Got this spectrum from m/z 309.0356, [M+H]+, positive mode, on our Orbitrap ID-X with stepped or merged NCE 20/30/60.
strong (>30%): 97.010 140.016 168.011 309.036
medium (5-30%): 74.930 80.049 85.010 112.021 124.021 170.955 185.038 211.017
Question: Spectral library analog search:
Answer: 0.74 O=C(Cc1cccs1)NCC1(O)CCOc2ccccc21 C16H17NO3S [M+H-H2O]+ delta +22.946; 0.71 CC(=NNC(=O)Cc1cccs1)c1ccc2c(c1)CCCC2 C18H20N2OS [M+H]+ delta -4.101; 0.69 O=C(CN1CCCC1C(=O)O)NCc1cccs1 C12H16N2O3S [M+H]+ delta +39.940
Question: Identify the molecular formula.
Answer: C13H12N2O3S2
Question: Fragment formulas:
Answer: 168.011 C7H6NO2S+, 140.016 C6H6NOS+, 97.010 C5H5S+
Question: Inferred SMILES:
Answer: CC(=NNC(=O)Cc1cccs1)c1ccc(C(=O)O)s1
